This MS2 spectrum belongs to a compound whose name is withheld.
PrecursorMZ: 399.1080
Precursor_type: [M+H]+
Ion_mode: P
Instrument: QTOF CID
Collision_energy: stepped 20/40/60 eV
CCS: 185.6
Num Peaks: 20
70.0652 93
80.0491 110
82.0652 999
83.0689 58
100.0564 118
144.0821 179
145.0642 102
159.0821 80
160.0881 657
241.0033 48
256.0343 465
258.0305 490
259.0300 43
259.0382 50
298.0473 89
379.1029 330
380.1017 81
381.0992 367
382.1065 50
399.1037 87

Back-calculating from [M+H]+, 399.1080 - 1.0073 yields a neutral mass of 398.1007 Da.
Allowing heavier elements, C18H24BrFN2O2 fits at +0.5 ppm (RDBE 7).
So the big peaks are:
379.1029 C18H24BrN2O2+, loss of hydrogen fluoride (FH)
160.0881 C11H12O+, loss of C7H13BrFN2O
145.0642 C10H9O+, loss of C8H16BrFN2O
144.0821 C7H11FNO+, loss of C11H14BrNO
100.0564 C5H7FN+, loss of C13H18BrNO2
82.0652 C5H8N+, loss of C13H17BrFNO2
80.0491 C5H6N+, loss of C13H19BrFNO2
Fragment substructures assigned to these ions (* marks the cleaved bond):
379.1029 *C1CNCCC1CC(=O)N1CCCC1c1cc(Br)ccc1OC
144.0821 *C(=O)CC1CCNCC1F
100.0564 *C1CCNCC1F
82.0652 *C1CCNCC1*
With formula C18H24BrFN2O2, the structure that explains the spectrum is COc1ccc(Br)cc1C1CCCN1C(=O)CC1CCNCC1F.
